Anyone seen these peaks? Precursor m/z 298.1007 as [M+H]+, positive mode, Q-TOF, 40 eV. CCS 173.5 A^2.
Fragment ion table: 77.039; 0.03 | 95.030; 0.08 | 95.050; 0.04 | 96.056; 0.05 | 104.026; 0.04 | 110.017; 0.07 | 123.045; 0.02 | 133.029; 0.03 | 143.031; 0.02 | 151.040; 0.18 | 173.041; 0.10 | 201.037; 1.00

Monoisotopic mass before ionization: 297.0925. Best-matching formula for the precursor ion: C13H14F2N3O3+. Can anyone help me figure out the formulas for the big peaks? 201.037 C9H7F2O3+; 173.041 C8H7F2O2+; 151.040 C8H7O3+; 96.056 C4H6N3+; 77.039 C6H5+. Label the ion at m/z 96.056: C4H6N3+. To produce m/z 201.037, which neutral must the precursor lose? C4H7N3. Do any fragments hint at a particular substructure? 77.039 = phenyl. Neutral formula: C13H13F2N3O3. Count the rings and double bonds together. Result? 8. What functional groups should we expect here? amide; methoxy; benzene ring; pyrazole. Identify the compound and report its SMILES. COc1ccc(C(=O)Nc2cnn(C)c2)cc1OC(F)F.
